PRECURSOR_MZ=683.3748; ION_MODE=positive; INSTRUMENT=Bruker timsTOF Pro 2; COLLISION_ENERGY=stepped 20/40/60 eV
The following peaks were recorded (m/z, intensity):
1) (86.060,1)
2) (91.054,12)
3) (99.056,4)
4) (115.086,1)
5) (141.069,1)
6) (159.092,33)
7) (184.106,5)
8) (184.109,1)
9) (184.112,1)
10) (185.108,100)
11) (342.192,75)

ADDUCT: [2M+H]+
FORMULA: C18H23N5O2
SMILES: CC(NC(=O)N1CCNC(=O)CC1)c1cnn(Cc2ccccc2)c1
